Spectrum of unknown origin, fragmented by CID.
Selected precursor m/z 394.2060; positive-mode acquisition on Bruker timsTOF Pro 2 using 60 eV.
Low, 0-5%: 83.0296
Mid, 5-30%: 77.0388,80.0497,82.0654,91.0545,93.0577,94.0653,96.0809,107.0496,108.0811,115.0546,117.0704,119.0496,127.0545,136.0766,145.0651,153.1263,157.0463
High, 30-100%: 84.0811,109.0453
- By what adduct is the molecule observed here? [M+H]+
- Best-fit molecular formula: C19H25F2N5O2
- Canonical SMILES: CCC(NC(=O)c1nnn(C2CCNCC2)c1C)c1ccccc1OC(F)F
